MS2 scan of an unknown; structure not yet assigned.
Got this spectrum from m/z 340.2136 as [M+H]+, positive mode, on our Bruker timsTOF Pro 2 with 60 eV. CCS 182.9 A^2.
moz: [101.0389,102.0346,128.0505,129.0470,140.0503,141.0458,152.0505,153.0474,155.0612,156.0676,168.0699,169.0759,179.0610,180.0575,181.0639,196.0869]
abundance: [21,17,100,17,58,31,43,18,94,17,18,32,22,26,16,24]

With [M+H]+ as the ion type, we get M = 340.2136 - 1.0073 = 339.2063.
23 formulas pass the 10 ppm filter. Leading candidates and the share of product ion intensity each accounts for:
C19H25N5O +1.2 ppm, 100%
C15H30FNO6 +1.8 ppm, 35%
C15H33NO5S -4.8 ppm, 33%
The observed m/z 153.0474 matches C10H5N2+, which is contained in C19H25N5O and absent from C15H30FNO6.
Scoring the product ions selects C19H25N5O (mass error +1.2 ppm, RDBE 10).
Top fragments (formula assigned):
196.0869 C12H10N3+, loss of C7H16N2O
180.0575 C11H6N3+, loss of C8H20N2O
179.0610 C12H7N2+, loss of C7H19N3O
169.0759 C11H9N2+, loss of C8H17N3O
168.0699 C11H8N2+, loss of C8H18N3O
155.0612 C10H7N2+, loss of C9H19N3O
153.0474 C10H5N2+, loss of C9H21N3O
152.0505 C11H6N+, loss of C8H20N4O
140.0503 C10H6N+, loss of C9H20N4O
Result: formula C19H25N5O, SMILES CC(NCc1cn(C)nc1-c1ccc(C#N)cc1)C1CN(C)CCO1
